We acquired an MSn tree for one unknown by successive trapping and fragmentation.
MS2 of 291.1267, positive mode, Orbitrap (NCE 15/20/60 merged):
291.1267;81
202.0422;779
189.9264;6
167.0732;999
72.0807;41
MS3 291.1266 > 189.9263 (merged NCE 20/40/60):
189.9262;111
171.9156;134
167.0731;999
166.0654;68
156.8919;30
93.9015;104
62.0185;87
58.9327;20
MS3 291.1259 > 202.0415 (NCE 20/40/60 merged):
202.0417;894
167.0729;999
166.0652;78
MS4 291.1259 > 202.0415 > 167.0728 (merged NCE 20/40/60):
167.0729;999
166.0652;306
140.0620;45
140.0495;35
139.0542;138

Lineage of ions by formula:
C16H20ClN2O+ -(C4H11NO)-> C12H9ClN+ -(Cl)-> C12H9N+
Question: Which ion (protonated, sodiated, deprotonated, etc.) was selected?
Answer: [M+H]+
Question: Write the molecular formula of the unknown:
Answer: C16H19ClN2O
Question: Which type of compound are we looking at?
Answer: Benzylethers
Question: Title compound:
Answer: carbinoxamine
Question: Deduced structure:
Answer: c1cc(C(OCCN(C)C)c2ccccn2)ccc1Cl
